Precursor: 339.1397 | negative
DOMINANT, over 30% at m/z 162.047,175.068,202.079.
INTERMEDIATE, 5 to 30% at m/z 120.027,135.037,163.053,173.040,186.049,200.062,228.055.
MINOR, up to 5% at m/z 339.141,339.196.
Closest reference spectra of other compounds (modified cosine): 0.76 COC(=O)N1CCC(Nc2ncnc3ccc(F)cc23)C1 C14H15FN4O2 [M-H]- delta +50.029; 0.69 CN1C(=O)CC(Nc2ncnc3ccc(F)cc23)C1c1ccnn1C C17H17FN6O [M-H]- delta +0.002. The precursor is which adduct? [M-H]-. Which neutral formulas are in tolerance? C13H23ClF2N4O2 (-2.3 ppm), C16H24N2O4S (+3.8 ppm), C17H17FN6O (+6.4 ppm), C19H18F2N4 (-8.8 ppm), C13H26ClFN4OS (-8.9 ppm); 57 CHNOPSFCl formulas within 10 ppm. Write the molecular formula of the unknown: C17H17FN6O. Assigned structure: Cn1nccc1C1NC(=O)CCC1Nc1ncnc2ccc(F)cc12. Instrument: Bruker timsTOF Pro 2. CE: 40 eV. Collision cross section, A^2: 186.6.
